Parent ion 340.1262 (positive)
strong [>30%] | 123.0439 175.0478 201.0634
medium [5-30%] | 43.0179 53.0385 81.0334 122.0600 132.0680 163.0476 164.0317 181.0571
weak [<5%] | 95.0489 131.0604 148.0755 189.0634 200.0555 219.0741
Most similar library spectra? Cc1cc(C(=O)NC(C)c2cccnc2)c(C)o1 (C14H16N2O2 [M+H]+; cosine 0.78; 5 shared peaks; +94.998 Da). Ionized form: [M+H]+. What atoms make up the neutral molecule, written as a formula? C16H16F3N3O2. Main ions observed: 201.0634 C9H8F3N2+, 175.0478 C7H6F3N2+, 123.0439 C7H7O2+. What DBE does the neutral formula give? 9. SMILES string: Cc1cc(C(=O)NC2CN(c3cc(C(F)(F)F)ccn3)C2)c(C)o1. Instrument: Orbitrap ID-X. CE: NCE 60%.
